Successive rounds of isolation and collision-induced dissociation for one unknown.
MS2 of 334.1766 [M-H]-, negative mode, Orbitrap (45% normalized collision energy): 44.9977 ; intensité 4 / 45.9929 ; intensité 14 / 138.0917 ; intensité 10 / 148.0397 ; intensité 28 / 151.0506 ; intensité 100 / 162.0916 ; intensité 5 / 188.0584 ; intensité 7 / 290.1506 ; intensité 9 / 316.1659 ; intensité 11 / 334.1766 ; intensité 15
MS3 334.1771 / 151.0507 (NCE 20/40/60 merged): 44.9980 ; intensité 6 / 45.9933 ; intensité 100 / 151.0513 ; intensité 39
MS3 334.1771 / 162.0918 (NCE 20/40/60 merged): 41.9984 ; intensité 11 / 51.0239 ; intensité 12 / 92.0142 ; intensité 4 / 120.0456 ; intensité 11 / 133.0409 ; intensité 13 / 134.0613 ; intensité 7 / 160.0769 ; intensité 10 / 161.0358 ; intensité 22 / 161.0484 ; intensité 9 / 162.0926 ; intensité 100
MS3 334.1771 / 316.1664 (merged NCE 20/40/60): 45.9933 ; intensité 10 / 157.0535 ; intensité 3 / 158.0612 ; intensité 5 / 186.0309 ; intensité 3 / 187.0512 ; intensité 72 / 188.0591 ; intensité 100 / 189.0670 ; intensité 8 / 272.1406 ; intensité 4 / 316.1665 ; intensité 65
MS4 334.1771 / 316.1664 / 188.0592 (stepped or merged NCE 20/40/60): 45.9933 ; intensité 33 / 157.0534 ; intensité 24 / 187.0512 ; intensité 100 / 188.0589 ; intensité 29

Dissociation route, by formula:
C17H24N3O4-, minus C10H17NO2 gives C7H7N2O2-
C17H24N3O4-, minus C7H12N2O3 gives C10H12NO-
C17H24N3O4-, minus H2O gives C17H22N3O3-, minus C7H14NO gives C10H8N2O2-
Predicted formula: C17H25N3O4. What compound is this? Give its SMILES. C(=O)(Nc1cccc([N+](=O)[O-])c1C)C(C)N1CCCC(C(C)O)C1.
